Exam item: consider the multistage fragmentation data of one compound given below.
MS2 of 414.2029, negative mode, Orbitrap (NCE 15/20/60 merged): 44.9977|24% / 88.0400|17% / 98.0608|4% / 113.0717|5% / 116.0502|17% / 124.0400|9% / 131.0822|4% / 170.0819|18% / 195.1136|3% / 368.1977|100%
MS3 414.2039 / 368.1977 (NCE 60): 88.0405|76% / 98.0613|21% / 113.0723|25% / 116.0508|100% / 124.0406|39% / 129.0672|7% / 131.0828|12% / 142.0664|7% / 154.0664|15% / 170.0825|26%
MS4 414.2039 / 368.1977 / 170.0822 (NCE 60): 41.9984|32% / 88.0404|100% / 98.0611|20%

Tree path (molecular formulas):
C22H28N3O5-, minus CH2O2 gives C21H26N3O3-, minus C13H14N2 gives C8H12NO3-
Precursor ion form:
[M+HCOO]-
What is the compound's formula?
C21H27N3O3
Structure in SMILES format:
CC(NC(=O)C1CCC1)C(=O)N1CCOCC1Cc1c[nH]c2ccccc12
